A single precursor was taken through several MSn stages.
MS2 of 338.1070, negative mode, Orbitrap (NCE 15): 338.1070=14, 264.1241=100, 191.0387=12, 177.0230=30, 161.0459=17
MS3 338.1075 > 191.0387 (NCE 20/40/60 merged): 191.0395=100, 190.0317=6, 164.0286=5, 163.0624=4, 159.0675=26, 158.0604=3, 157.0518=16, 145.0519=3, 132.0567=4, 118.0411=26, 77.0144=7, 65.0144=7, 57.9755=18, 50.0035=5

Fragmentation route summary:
C17H16N5OS- -(C9H9NO)-> C8H7N4S-
Adduct: [M-H]-
Formula: C17H17N5OS
Smiles: c1(C)ccc(C)c(NC(=O)CSc2ncnc3nc(C)ncc23)c1
